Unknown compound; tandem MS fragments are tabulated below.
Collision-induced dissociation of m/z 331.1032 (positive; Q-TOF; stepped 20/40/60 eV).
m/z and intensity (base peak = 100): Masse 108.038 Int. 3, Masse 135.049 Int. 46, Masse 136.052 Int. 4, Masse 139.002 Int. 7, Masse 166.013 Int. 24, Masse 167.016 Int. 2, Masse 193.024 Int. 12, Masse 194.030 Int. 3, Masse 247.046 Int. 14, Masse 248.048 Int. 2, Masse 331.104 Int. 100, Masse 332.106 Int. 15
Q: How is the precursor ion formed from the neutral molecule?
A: [M+H]+
Q: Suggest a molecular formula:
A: C16H15FN4OS
Q: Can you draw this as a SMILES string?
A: OC1CN(c2nn3cc(-c4ccc(F)cc4)nc3s2)CC12CC2
